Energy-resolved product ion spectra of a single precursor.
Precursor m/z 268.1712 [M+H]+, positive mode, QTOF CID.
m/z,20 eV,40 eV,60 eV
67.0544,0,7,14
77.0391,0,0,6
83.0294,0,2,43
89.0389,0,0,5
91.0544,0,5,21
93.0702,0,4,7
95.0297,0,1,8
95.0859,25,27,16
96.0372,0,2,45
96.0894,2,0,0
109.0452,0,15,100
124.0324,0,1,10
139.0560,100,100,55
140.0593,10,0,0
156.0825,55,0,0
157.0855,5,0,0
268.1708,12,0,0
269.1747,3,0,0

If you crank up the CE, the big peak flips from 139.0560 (C8H8FO+) to 109.0452 (C7H6F+).
Which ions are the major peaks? 156.0825 C8H11FNO+; 139.0560 C8H8FO+; 109.0452 C7H6F+; 96.0372 C6H5F+; 95.0859 C7H11+; 91.0544 C7H7+; 83.0294 C5H4F+; 67.0544 C5H7+. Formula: C15H22FNO2. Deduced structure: COc1ccc(F)c(CNC2(CCO)CCCC2)c1.
